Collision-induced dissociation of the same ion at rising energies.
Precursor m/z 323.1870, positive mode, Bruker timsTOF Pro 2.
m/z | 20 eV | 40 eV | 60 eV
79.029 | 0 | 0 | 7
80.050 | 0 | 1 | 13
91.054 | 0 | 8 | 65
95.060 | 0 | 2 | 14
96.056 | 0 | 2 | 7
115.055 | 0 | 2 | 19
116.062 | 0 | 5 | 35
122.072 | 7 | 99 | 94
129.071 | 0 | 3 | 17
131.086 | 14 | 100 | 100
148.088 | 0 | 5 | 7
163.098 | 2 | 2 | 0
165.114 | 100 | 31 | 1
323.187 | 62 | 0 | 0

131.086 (C10H11+) becomes the base peak at high energy, while 165.114 (C8H13N4+) holds that role at low energy.
PRECURSOR_TYPE: [M+H]+. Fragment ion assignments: 165.114 C8H13N4+; 131.086 C10H11+; 129.071 C10H9+; 122.072 C6H8N3+; 116.062 C9H8+; 115.055 C9H7+; 95.060 C5H7N2+; 91.054 C7H7+. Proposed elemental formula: C19H22N4O. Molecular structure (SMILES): O=C(Cc1ccc2c(c1)CCC2)N1CCN(c2ncccn2)CC1.
